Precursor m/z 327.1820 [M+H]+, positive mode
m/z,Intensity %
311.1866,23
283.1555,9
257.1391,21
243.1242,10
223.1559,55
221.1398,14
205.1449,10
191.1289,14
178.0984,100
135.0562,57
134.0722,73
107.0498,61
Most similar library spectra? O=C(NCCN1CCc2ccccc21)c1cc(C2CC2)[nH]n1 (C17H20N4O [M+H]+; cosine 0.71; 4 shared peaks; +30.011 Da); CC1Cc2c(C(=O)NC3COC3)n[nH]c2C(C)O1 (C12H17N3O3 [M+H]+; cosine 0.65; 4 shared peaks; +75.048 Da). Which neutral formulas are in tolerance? C18H22N4O2 (+1.4 ppm), C10H27ClN8S (-6.3 ppm), C13H28FN2O4P (-7.2 ppm); 34 CHNOPSFCl formulas within 10 ppm. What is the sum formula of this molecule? C18H22N4O2. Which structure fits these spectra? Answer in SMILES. COc1ccccc1C1CN(C(=O)c2n[nH]c3c2CCC3)CCN1. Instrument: Bruker timsTOF Pro 2. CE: 40 eV. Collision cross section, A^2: 183.6.
